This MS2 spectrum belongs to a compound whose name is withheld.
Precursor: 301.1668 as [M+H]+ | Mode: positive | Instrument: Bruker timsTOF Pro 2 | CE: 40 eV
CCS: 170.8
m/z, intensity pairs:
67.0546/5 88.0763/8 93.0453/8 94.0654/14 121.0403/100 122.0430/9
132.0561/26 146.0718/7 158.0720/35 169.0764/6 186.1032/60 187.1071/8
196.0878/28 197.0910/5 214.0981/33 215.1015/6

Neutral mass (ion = [M+H]+): 301.1668 - 1.0073 = 300.1595 Da.
10 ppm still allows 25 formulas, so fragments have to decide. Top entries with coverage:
C14H25N2O3P -2.5 ppm, 87%
C16H20N4O2 +3.0 ppm, 92%
C9H17FN10O +8.1 ppm, 86%
C11H18F2N8 -9.1 ppm, 60%
Fragment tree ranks C16H20N4O2 first (+3.0 ppm, RDBE 9).
Fragment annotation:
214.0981 C12H12N3O+, loss of morpholine (C4H9NO)
196.0878 C12H10N3+, loss of C4H11NO2
186.1032 C11H12N3+, loss of C5H9NO2
158.0720 C9H8N3+, loss of C7H13NO2
146.0718 C8H8N3+, loss of C8H13NO2
132.0561 C7H6N3+, loss of C9H15NO2
94.0654 C6H8N+, loss of C10H13N3O2
93.0453 C5H5N2+, loss of C11H16N2O2
88.0763 C4H10NO+, loss of C12H11N3O
Explained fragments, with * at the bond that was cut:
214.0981 *C(=O)C1CCCN(c2ncccc2C#N)C1
186.1032 *C1CCCN(c2ncccc2C#N)C1
88.0763 *N1CCOCC1
Identified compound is 2-[3-(morpholine-4-carbonyl)piperidin-1-yl]pyridine-3-carbonitrile; C16H20N4O2; N#Cc1cccnc1N1CCCC(C(=O)N2CCOCC2)C1
